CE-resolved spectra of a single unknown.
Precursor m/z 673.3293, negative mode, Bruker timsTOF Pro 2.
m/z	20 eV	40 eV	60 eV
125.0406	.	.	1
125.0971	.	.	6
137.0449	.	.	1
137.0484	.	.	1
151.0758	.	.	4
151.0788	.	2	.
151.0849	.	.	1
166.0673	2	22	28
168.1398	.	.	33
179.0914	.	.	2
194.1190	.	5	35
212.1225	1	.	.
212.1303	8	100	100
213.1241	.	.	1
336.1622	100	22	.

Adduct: [2M-H]-
Fragments: 194.1190 C11H16NO2-, 168.1398 C10H18NO-, 166.0673 C9H9FNO-
Formula: C18H24FNO4
Smiles: C(=O)(N1CCOc2cc(F)ccc2C1)C(C)(CC(=O)O)CC(C)C
